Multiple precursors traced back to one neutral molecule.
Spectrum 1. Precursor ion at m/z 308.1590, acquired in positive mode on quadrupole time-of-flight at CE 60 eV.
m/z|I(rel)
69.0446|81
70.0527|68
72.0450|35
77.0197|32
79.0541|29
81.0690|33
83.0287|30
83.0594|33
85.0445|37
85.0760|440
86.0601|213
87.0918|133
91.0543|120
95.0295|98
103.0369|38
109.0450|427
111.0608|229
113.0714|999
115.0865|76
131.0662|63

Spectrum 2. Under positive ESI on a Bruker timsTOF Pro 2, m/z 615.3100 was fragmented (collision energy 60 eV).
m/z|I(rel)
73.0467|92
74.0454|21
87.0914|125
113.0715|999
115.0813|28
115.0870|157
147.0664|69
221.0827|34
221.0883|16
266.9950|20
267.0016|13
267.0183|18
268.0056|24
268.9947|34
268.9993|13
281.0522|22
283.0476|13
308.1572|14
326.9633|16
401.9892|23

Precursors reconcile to 307.1517 from 308.1590 as [M+H]+, 307.1514 from 615.3100 as [2M+H]+.
Give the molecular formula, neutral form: C13H20F3N3O2
Top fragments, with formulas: from the [M+H]+ precursor, 113.0714 C5H9N2O+, 111.0608 C7H8F+, 109.0450 C7H6F+, 86.0601 C4H8NO+, 85.0760 C4H9N2+
Proposed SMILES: C(=O)(NC(C1CCCC1)C(F)(F)F)N1CCN(C)C(=O)C1
